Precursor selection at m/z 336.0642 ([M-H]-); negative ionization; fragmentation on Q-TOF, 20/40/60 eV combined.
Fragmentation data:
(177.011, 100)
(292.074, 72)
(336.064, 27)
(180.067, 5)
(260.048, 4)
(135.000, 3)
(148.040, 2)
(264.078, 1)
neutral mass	337.0717
fragments	292.074 C15H15ClNO3-; 180.067 C9H10NO3-; 177.011 C10H6ClO-
neutral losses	CO2 (carbon dioxide) to 292.074
formula	C16H16ClNO5
groups	carboxylic acid; amide; methoxy; benzene ring; furan; aryl chloride
smiles	COCCN(CC(=O)O)C(=O)c1ccc(-c2ccccc2Cl)o1
